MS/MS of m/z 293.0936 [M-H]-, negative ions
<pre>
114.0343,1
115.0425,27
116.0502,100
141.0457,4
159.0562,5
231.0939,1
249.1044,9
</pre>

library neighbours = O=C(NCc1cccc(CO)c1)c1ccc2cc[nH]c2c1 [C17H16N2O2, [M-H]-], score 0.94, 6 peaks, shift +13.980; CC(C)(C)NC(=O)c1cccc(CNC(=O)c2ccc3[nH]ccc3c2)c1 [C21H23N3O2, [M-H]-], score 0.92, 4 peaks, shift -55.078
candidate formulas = C17H14N2O3 (+1.5 ppm), C12H15ClN6O (+4.4 ppm), C11H16F2N2O5 (-6.3 ppm), C17H14F4 (-7.8 ppm), C10H19FN4OS2 (+8.3 ppm); 40 CHNOPSFCl formulas within 10 ppm
formula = C17H14N2O3
precursor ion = C17H13N2O3-
smiles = O=C(O)c1cccc(CNC(=O)c2ccc3[nH]ccc3c2)c1
instrument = Bruker timsTOF Pro 2
collision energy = 40 eV
ccs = 180.1
